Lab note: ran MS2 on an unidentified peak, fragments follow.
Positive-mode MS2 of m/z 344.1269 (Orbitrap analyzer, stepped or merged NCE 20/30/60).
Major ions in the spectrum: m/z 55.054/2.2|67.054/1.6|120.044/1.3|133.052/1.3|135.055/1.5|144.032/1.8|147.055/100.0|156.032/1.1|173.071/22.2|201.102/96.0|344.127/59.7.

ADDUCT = [M+H]+
NEUTRAL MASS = 343.1200
FORMULA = C17H18ClN5O
GROUPS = aniline nitrogen; benzene ring; piperidine; pyrimidine; aryl chloride
SMILES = CN(c1ncc(Cl)cn1)C1CCN(c2nc3ccccc3o2)CC1
